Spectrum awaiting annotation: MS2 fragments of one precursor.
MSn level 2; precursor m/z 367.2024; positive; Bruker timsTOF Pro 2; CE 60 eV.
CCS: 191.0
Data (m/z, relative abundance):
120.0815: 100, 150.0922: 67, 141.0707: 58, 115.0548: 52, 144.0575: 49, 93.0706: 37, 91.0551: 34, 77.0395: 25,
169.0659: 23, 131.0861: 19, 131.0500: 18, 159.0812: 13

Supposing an [M+H]+ ion, M works out to 367.2024 - 1.0073 = 366.1951 Da.
Filtering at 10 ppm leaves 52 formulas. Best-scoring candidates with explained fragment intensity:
C15H26N8OS +0.3 ppm, 100%
C22H26N2O3 +2.1 ppm, 100%
C16H27N6O2P +5.0 ppm, 100%
C15H23FN8O2 +6.3 ppm, 100%
C17H24F2N6O -7.8 ppm, 100%
Coverage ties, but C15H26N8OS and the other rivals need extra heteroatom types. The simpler C22H26N2O3 is right (+2.1 ppm; RDBE 11).
My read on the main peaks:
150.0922 C9H12NO+, loss of C13H15NO2
144.0575 C10H8O+, loss of C12H19N2O2
141.0707 C11H9+, loss of C11H18N2O3
120.0815 C8H10N+, loss of C14H17NO3
115.0548 C9H7+, loss of C13H20N2O3
Assigned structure COc1c(C)cnc(CN(C)C(=O)C2CC23CCOc2ccccc23)c1C; molecular formula C22H26N2O3.
